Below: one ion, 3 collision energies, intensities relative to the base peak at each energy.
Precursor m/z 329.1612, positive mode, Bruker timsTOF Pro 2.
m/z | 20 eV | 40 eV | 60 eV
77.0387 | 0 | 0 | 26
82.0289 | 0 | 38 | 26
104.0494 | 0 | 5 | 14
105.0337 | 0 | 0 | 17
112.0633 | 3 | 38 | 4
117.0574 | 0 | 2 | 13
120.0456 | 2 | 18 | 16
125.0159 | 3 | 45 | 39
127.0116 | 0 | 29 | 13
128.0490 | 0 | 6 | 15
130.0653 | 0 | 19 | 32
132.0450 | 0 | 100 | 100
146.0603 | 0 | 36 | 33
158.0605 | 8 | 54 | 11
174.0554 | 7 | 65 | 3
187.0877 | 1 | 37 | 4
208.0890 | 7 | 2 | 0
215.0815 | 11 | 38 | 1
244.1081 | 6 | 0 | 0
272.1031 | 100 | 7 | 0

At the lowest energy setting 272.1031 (C14H14N3O3+) is the base peak; at the highest, 132.0450 (C8H6NO+) is.
{"adduct": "[M+H]+", "formula": "C17H20N4O3", "smiles": "Cn1c(CNc2ccccc2C(=O)NC2CC2)cc(=O)n(C)c1=O"}
